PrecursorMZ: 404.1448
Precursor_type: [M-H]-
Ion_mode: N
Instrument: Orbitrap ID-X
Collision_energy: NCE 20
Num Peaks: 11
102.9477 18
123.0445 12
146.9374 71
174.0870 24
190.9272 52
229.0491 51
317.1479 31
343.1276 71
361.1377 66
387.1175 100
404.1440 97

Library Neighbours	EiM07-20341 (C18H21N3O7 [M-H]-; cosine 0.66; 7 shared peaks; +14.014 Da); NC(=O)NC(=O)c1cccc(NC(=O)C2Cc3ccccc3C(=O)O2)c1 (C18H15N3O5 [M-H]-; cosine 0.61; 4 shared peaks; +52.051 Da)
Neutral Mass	405.1536
Formula	C19H23N3O7
Fragments	387.1175 C19H19N2O7-, 361.1377 C18H21N2O6-, 343.1276 C18H19N2O5-, 317.1479 C17H21N2O4-, 229.0491 C13H9O4-
Neutral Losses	H3N (ammonia) to 387.1175, CHNO (isocyanic acid) to 361.1377
Groups	carboxylic acid, amide, phenol, urea, benzene ring
Smiles	Cc1cc(O)c2c(C)c(CC(=O)NC(CCCNC(N)=O)C(=O)O)c(=O)oc2c1
Name	EiM07-28518
